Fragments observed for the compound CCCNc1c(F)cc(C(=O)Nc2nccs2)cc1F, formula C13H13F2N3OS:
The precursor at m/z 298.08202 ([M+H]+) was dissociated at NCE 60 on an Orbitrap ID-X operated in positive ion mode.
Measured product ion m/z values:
84.02424/2
108.02423/6 = C6H3FN+
126.03481/2
128.03046/41 = C6H4F2N+
141.03834/14 = C7H5F2N+
146.04102/5
156.02531/100 = C7H4F2NO+
170.07750/2 = C9H10F2N+
198.07228/21 = C10H10F2NO+
